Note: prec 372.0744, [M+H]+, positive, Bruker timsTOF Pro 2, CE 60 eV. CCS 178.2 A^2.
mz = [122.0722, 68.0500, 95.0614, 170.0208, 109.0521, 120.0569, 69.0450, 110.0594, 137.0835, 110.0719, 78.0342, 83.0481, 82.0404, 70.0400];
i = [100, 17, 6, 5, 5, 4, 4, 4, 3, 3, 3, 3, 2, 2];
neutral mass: 371.0664
precursor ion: C14H13F3N5O2S+
fragments: 170.0208 C8H3F3N+, 68.0500 C4H6N+
formula: C14H12F3N5O2S
rdbe: 10
groups: nitrile; sulfonamide; benzene ring; trifluoromethyl
smiles: N#Cc1ccc(S(=O)(=O)NC2CCCn3ncnc32)c(C(F)(F)F)c1
